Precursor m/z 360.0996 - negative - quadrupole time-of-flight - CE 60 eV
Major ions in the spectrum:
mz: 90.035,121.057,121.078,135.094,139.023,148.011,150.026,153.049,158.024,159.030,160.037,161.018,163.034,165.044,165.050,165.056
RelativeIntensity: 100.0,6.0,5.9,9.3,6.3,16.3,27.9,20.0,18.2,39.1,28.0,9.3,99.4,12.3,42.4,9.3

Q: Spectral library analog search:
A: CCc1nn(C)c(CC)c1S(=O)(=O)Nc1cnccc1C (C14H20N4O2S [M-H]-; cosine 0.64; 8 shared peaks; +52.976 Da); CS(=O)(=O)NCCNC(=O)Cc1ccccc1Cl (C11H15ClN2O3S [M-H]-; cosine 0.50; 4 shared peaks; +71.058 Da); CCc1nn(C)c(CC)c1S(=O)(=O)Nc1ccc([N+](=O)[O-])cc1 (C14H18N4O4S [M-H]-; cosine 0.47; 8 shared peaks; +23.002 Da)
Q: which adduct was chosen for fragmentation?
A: [M-H]-
Q: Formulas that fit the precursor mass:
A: C13H21ClN5O3P (-0.5 ppm), C15H18F3N3O2S (-0.8 ppm), C11H24ClN3O6S (-1.5 ppm), C14H17F2N3O6 (-4.6 ppm), C8H21ClFN9S2 (+9.7 ppm); 100 CHNOPSFCl formulas within 10 ppm
Q: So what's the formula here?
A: C15H18F3N3O2S
Q: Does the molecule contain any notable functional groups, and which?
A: aniline nitrogen, sulfonamide, benzene ring, pyrazole, trifluoromethyl
Q: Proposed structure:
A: CCc1nn(C)c(CC)c1S(=O)(=O)Nc1ccccc1C(F)(F)F
